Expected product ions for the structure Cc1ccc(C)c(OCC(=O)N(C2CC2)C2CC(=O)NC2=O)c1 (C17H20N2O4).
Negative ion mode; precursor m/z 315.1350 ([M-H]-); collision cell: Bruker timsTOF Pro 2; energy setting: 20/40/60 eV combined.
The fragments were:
strong (>30%): 121.066 [C8H9O-] 151.052 [C7H7N2O2-] 315.135 [C17H19N2O4-]
medium (5-30%): 153.067 [C7H9N2O2-] 193.062 [C9H9N2O3-]
weak (<5%): 98.025 [C4H4NO2-] 110.025 [C5H4NO2-] 125.036 [C5H5N2O2-] 150.056 [C8H8NO2-]
